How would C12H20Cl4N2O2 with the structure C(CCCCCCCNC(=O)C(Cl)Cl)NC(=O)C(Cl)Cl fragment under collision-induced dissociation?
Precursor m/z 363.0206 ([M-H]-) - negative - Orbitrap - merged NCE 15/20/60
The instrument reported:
299.0475; 100% = C11H18Cl3N2O-
82.9455; 27% = CHCl2-
363.0191; 23% = C12H19Cl4N2O2-
279.0657; 18% = C11H17Cl2N2O2-
